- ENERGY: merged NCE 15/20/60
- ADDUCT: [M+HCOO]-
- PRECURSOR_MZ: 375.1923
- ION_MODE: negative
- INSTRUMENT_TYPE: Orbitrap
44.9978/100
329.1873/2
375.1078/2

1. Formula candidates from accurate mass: C19H26N2O3 (-0.7 ppm), C12H26N8OS (-2.8 ppm), C19H29ClF2 (+4.6 ppm); 15 CHNOPSFCl formulas within 5 ppm
2. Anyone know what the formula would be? C19H26N2O3
3. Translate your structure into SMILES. COc1ccc(N2CC(CNC(=O)C3CCCCC3)CC2=O)cc1
